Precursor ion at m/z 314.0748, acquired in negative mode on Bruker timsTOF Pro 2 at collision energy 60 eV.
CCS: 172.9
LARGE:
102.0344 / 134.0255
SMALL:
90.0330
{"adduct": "[M-H]-", "neutral_mass": "315.0819", "candidate_formulas": "C16H11F2N3O2 (+0.5 ppm), C9H16F2N3O5P (+8.0 ppm), C14H10F5N3 (+8.2 ppm); 58 CHNOPSFCl formulas within 10 ppm", "formula": "C16H11F2N3O2", "fragments": "134.0255 C7H4NO2-, 102.0344 C7H4N-", "groups": "amide, benzene ring", "smiles": "O=C(Nc1ccc(OC(F)F)cc1)c1cnc2ccccc2n1"}
